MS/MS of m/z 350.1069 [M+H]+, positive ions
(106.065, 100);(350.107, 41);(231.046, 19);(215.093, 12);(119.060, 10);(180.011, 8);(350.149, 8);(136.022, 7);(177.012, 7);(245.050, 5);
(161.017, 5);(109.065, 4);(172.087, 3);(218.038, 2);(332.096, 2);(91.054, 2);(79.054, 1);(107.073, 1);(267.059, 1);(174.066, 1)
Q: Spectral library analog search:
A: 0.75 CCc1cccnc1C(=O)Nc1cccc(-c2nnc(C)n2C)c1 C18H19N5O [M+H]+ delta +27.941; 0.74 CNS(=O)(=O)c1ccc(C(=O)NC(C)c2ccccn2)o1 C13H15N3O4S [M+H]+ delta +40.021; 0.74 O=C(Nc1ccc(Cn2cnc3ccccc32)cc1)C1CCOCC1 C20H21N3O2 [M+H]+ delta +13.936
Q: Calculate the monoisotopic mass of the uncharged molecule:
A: 349.0997
Q: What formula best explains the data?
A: C18H15N5OS
Q: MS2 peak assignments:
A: 215.093 C11H11N4O+; 136.022 C7H6NS+; 106.065 C7H8N+
Q: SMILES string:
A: CC(=O)c1nnc(-c2nc3ccccc3s2)n1Nc1ccc(C)cc1
Q: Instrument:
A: Orbitrap ID-X
Q: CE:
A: 20% (normalized)
